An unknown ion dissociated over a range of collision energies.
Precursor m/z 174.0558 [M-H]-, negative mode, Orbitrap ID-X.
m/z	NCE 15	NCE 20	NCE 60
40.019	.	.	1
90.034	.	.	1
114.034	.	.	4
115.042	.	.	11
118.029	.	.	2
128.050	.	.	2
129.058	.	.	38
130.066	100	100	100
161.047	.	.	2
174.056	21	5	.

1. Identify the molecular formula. C10H9NO2
2. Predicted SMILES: c1(C)ccc2[nH]c(C(=O)O)cc2c1
3. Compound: 5-Methyl-1H-indole-2-carboxylic acid
